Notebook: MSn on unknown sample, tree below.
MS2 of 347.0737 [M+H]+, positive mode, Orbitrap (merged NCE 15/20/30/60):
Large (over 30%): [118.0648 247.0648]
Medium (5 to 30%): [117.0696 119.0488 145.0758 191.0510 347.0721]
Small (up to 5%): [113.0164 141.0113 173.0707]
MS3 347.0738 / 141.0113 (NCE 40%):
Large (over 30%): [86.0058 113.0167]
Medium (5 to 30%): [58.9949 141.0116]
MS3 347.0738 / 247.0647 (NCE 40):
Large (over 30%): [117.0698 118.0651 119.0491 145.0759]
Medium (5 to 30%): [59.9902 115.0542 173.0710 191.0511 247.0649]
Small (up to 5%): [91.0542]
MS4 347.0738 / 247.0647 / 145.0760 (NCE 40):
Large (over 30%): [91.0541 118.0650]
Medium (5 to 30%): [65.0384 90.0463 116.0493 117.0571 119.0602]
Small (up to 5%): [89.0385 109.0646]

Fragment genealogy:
C14H15N6OS2+, minus C9H10N4S gives C5H5N2OS+
C14H15N6OS2+, minus C3H4N2S gives C11H11N4OS+
1. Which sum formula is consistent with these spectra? C14H14N6OS2
2. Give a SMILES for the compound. Cc1ccc(-c2nnc(SCC(=O)Nc3nccs3)n2N)cc1
